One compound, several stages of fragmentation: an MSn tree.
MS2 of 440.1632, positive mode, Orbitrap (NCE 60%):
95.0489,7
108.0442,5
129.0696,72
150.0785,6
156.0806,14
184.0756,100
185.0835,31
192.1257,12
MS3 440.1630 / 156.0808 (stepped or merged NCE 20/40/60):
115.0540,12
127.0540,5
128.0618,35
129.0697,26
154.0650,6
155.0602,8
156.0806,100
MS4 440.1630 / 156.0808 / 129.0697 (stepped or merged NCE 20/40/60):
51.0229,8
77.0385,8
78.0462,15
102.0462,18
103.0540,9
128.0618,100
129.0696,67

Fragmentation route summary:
C23H26N3O4S+, minus C12H16N2O4S gives C11H10N+, minus CHN gives C10H9+
Precursor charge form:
[M+H]+
Write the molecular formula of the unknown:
C23H25N3O4S
Any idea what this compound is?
1-OXO-N-(4-PHENOXYPHENYL)-2-(PROPAN-2-YL)-1H,2H,3H,4H,5H-PYRROLO[1,2-A][1,4]DIAZEPINE-8-SULFONAMIDE
In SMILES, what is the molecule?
CC(C)N1CCCn2cc(S(=O)(=O)Nc3ccc(Oc4ccccc4)cc3)cc2C1=O
